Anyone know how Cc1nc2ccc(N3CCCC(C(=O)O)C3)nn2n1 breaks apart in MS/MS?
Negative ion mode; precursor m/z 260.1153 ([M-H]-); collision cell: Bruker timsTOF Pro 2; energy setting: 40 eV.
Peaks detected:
ion 106.038: 4; ion 106.040: 5; ion 121.052: 4 <C5H5N4->; ion 132.046: 5; ion 133.052: 100 <C6H5N4->; ion 148.063: 65 <C6H6N5->; ion 216.126: 13 <C11H14N5->
CCS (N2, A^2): 165.6
